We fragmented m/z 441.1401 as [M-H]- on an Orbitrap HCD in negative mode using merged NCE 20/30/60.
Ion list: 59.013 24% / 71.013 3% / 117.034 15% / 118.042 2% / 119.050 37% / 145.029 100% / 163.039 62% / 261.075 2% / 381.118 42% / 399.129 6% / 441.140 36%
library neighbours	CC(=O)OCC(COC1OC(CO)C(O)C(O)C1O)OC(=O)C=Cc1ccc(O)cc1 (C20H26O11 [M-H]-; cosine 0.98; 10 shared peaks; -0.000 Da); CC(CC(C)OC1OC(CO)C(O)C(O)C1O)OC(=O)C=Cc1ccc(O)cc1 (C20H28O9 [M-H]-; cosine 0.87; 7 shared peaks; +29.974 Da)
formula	C20H26O11
fragments	381.118 C18H21O9-; 163.039 C9H7O3-; 145.029 C9H5O2-
class	Glycerolipids
np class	Shikimates and Phenylpropanoids > Phenylpropanoids (C6-C3) > Cinnamic acids and derivatives
smiles	CC(=O)OCC(COC(=O)C=Cc1ccc(O)cc1)OC1OC(CO)C(O)C(O)C1O
name	Regaloside B
reported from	Lilium regale, Lilium mackliniae, among others
